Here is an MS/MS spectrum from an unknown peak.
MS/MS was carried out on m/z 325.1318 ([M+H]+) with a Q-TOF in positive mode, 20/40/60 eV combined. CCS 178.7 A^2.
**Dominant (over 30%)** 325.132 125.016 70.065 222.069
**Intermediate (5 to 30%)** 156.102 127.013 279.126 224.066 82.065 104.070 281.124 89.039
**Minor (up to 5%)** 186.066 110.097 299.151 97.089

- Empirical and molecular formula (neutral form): C16H21ClN2O3
- Propose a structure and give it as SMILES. CCN(CC(=O)O)C1CC(NC(=O)Cc2cccc(Cl)c2)C1
- Name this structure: 2-({3-[2-(3-chlorophenyl)acetamido]cyclobutyl}(ethyl)amino)acetic acid
